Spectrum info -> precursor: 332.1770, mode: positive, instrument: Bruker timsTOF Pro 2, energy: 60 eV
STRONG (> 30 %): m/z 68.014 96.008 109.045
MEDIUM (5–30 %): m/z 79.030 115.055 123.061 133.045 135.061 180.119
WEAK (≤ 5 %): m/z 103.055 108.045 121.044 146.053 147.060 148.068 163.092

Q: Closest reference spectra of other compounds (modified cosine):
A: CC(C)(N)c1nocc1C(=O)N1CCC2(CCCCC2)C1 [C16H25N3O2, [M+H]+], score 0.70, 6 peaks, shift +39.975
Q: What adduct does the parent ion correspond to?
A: [M+H]+
Q: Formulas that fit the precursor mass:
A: C18H22FN3O2 (+0.4 ppm), C17H27ClFNO2 (-5.2 ppm), C18H25N3OS (-6.4 ppm); 34 CHNOPSFCl formulas within 10 ppm
Q: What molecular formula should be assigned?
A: C18H22FN3O2
Q: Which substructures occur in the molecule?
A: amide, primary amine, benzene ring, piperidine, aryl fluoride
Q: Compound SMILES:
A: CC(C)(N)c1nocc1C(=O)N1CCC(c2ccccc2F)CC1
